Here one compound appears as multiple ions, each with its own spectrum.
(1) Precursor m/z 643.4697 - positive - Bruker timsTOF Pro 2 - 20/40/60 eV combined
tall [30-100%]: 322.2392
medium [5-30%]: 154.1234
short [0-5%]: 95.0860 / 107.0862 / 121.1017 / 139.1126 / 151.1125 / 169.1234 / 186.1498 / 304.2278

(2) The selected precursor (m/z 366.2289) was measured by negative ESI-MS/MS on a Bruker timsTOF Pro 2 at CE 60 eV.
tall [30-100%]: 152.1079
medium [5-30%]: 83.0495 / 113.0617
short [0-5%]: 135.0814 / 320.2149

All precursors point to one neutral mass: 321.2312 from 643.4697 as [2M+H]+; 321.2307 from 366.2289 as [M+HCOO]-.
Candidate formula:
C19H31NO3
MS2 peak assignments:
from the [2M+H]+ precursor, 322.2392 C19H32NO3+, 154.1234 C9H16NO+, 139.1126 C9H15O+
Report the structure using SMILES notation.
O=C(CC1CC2CCC1C2)NC(C1CC1)C1(CO)CCOCC1
